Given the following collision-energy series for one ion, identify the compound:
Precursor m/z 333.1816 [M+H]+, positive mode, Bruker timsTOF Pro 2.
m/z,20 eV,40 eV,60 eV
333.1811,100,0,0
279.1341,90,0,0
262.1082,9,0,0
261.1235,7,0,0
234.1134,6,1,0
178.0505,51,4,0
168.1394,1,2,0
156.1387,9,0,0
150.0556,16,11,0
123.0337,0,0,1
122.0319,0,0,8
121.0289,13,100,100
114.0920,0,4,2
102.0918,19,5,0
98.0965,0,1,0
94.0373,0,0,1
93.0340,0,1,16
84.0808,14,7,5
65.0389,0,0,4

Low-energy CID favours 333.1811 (C18H25N2O4+), whereas high-energy CID favours 121.0289 (C7H5O2+).
FRAGMENTS	279.1341 C14H19N2O4+, 178.0505 C9H8NO3+, 150.0556 C8H8NO2+, 121.0289 C7H5O2+, 102.0918 C5H12NO+, 93.0340 C6H5O+, 84.0808 C5H10N+
FORMULA	C18H24N2O4
SMILES	NC(=O)COc1ccccc1C(=O)N1CCCC(OCC2CC2)C1
